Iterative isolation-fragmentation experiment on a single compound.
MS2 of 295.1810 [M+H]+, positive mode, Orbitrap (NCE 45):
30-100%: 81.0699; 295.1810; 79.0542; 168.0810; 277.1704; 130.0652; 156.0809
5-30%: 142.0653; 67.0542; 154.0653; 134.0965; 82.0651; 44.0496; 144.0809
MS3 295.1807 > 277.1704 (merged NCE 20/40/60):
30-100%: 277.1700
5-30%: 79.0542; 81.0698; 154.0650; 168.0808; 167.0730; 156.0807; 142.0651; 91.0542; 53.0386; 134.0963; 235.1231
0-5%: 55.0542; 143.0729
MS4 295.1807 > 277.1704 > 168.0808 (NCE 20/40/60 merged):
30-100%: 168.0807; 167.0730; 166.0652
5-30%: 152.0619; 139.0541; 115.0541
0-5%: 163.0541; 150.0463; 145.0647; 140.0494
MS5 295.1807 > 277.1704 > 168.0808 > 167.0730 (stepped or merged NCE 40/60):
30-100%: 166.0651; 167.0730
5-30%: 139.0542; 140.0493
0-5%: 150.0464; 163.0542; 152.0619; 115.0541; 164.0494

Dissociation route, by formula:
C19H23N2O+ -(H2O)-> C19H21N2+ -(C7H11N)-> C12H10N+ -(H)-> C12H9N+
{"formula": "C19H22N2O", "smiles": "c12ccccc1c(C(O)C1CC3CCN1CC3C=C)ccn2"}
